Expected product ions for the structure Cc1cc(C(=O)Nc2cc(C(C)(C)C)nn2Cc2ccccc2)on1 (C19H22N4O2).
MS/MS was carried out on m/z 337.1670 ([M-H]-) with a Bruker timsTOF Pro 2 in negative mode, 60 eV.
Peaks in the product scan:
INTENSE, over 30%: 132.0564 | MODERATE, 5 to 30%: 118.0653; 137.0962; 146.0717; 148.0872; 161.0953; 236.1170 | FAINT, up to 5%: 78.0220; 92.0503; 115.0548; 116.0502; 122.0720; 148.0511; 149.0603; 164.0821; 194.0712
Ion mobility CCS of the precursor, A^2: 192.3
